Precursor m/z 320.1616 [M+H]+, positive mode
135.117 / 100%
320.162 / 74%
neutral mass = 319.1532
formula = C16H21N3O4
fragments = 135.117 C10H15+
groups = amide, methoxy, pyrimidine
smiles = COc1c(C(=O)NC2C3CC4CC(C3)CC2C4)[nH]c(=O)[nH]c1=O
instrument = Bruker timsTOF Pro 2
collision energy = 20 eV
ccs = 176.6
